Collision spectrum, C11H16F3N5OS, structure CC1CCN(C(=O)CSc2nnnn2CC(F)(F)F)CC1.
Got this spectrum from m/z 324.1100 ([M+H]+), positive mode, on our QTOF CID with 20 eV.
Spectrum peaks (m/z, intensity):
mz,intensity
324.110,4
174.077,6
172.080,100
130.069,24
126.091,4
98.097,3
CCS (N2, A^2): 167.4
